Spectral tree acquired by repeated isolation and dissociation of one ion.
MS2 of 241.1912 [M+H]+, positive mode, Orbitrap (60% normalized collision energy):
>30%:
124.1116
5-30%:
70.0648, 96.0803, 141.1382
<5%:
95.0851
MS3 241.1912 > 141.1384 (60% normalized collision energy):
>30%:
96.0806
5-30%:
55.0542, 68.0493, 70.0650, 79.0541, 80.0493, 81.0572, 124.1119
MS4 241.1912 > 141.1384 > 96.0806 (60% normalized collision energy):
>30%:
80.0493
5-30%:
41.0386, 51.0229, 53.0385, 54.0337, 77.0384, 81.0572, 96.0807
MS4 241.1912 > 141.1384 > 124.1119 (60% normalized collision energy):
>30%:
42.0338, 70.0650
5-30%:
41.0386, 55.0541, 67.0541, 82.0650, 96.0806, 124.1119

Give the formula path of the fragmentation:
C13H25N2O2+ -(C5H8O2)-> C8H17N2+ -(C2H7N)-> C6H10N+
C13H25N2O2+ -(C5H8O2)-> C8H17N2+ -(H3N)-> C8H14N+
{"formula": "C13H24N2O2", "smiles": "CC(C)(C)OC(=O)N1CCCC12CCCNC2"}
